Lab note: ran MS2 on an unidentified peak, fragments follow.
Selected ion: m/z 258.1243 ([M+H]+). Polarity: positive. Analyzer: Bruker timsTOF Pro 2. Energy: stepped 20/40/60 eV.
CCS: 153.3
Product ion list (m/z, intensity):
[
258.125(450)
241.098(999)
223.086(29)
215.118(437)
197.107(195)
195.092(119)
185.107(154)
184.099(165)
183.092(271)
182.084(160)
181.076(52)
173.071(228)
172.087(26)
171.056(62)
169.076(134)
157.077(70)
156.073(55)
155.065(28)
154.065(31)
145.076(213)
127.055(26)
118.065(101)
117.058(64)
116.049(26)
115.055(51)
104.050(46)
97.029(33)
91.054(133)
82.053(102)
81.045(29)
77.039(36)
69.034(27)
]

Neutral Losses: H3N (ammonia) to 241.098, CHNO (isocyanic acid) to 215.118
Formula: C14H15N3O2
Groups: amide; benzene ring; imidazole
Smiles: NC(=O)C1CCOC1c1nccn1-c1ccccc1
